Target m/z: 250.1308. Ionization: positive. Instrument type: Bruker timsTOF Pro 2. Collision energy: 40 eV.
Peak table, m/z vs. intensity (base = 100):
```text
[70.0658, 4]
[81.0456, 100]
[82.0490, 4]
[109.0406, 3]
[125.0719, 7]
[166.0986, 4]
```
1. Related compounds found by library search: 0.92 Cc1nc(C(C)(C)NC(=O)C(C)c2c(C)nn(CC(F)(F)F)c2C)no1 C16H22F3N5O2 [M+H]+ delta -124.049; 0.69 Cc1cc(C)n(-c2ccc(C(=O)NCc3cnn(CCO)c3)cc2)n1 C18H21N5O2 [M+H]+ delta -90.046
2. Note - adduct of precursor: [M+H]+
3. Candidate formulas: C8H16FN5O3 (-0.8 ppm), C11H15N5O2 (+3.8 ppm), C11H23NOS2 (+5.7 ppm); 9 CHNOPSFCl formulas within 10 ppm
4. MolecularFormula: C11H15N5O2
5. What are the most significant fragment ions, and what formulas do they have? 166.0986 C8H12N3O+, 125.0719 C6H9N2O+, 81.0456 C4H5N2+
6. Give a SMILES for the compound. Cc1noc(C(C)(C)NC(=O)Cn2cccn2)n1
